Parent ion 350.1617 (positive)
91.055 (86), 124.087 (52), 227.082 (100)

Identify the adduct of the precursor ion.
[M+H]+
Uncharged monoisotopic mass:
349.1539
Possible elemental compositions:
C12H25F2NO8 (-1.1 ppm), C19H19N5O2 (+1.6 ppm), C17H24N3O3P (-3.2 ppm); 55 CHNOPSFCl formulas within 10 ppm
Molecular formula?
C19H19N5O2
Groups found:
urea, benzene ring, pyridine
Output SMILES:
CN(Cc1cnccn1)C(=O)Nc1ccnc(OCc2ccccc2)c1
Which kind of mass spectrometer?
Bruker timsTOF Pro 2
CE:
20 eV
CCS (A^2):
185.3
